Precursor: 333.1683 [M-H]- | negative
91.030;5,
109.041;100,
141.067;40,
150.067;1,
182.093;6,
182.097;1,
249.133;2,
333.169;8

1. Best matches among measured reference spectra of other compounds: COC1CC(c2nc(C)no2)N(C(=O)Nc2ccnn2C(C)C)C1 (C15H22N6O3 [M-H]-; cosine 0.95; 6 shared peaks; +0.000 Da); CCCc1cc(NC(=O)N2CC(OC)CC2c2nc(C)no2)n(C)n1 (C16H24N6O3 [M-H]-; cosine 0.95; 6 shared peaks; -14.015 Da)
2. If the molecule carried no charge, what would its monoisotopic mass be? 334.1753
3. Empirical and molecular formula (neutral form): C15H22N6O3
4. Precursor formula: C15H21N6O3-
5. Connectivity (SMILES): CCc1cc(NC(=O)N2CC(OC)CC2c2nc(C)no2)n(C)n1
6. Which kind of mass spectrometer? Bruker timsTOF Pro 2
7. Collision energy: stepped 20/40/60 eV
8. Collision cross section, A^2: 186.9
